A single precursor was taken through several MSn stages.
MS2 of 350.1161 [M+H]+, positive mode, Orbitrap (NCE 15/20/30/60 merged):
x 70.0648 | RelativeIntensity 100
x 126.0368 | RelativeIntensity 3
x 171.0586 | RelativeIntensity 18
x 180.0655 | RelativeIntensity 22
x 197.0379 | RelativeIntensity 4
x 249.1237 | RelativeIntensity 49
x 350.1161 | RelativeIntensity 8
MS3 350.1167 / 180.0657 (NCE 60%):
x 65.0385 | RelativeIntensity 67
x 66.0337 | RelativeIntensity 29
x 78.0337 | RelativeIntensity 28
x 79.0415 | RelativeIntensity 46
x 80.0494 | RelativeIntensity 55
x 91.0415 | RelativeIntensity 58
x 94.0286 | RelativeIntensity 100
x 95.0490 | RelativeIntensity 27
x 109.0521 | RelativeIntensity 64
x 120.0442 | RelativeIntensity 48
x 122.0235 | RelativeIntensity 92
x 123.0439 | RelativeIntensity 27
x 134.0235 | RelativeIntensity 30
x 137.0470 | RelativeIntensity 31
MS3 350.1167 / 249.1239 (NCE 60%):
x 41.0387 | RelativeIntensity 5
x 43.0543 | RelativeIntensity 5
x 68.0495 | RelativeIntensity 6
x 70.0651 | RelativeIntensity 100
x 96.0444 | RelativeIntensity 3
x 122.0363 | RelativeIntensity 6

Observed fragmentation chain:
C16H20N3O4S+, minus C7H10N2OS gives C9H10NO3+
C16H20N3O4S+, minus C3H3NOS gives C13H17N2O3+
{"formula": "C16H19N3O4S", "smiles": "COc1cc(NC(=O)N2CCC(Oc3nccs3)C2)cc(OC)c1", "name": "N-(3,5-dimethoxyphenyl)-3-(1,3-thiazol-2-yloxy)pyrrolidine-1-carboxamide"}
